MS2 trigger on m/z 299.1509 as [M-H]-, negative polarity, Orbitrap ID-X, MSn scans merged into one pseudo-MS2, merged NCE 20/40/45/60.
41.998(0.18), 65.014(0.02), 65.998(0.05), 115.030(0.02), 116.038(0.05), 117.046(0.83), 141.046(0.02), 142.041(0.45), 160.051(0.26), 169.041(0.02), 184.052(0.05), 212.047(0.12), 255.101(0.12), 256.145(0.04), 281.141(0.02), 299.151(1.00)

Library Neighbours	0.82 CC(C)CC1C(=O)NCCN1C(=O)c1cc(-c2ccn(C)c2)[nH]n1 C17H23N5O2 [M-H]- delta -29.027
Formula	C16H20N4O2
Smiles	C(C)(C)CC1C(=O)NCCN1C(=O)c1cc2cnccc2[nH]1
